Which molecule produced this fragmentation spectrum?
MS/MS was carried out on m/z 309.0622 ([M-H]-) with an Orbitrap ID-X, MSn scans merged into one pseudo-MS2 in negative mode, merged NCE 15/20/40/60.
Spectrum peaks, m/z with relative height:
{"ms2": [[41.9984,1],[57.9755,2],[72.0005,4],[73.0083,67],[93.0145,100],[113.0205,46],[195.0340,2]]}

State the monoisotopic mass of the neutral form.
310.0700
Calculated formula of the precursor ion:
C13H11F2N4OS-
Formula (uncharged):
C13H12F2N4OS
What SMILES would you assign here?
Cc1nnc(N2CC(NC(=O)c3c(F)cccc3F)C2)s1
